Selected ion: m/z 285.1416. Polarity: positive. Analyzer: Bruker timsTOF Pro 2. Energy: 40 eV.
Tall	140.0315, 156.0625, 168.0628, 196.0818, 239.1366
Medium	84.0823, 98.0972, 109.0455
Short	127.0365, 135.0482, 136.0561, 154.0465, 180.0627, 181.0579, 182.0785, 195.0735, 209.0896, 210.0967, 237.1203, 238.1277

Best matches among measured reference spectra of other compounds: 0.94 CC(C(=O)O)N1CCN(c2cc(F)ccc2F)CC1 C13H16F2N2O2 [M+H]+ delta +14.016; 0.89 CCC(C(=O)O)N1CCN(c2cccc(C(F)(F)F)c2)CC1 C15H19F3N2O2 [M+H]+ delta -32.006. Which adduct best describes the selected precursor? [M+H]+. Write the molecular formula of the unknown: C14H18F2N2O2. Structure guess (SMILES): CCC(C(=O)O)N1CCN(c2cc(F)ccc2F)CC1.
